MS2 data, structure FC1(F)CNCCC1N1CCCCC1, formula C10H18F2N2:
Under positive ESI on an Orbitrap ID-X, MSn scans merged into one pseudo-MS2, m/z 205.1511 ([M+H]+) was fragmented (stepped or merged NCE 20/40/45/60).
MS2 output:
30-100%	73.045 [C4H6F+],205.151 [C10H19F2N2+]
5-30%	53.038 [C4H5+],86.096 [C5H12N+],91.035 [C4H5F2+],100.056 [C5H7FN+],120.062 [C5H8F2N+]
0-5%	51.023 [C4H3+],80.049 [C5H6N+],102.071 [C5H9FN+],112.112 [C7H14N+],165.139 [C10H17N2+]
